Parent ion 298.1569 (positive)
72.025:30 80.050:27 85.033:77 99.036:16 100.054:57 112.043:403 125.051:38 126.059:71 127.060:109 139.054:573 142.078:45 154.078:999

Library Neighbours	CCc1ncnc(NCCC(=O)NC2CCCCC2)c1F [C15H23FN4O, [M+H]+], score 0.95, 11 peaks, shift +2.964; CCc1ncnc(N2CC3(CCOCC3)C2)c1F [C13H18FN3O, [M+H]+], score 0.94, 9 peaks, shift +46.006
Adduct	[M+H]+
Candidate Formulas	C14H20FN3O3 (+2.5 ppm), C13H25ClFNO3 (-3.6 ppm), C12H17F2N7 (-5.8 ppm); 22 CHNOPSFCl formulas within 10 ppm
Formula	C14H20FN3O3
Smiles	CCc1ncnc(NCC(C(=O)O)C2CCOCC2)c1F
Name	3-[(6-ethyl-5-fluoropyrimidin-4-yl)amino]-2-(oxan-4-yl)propanoic acid
Instrument	Bruker timsTOF Pro 2
Collision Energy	60 eV
Ccs	171.0
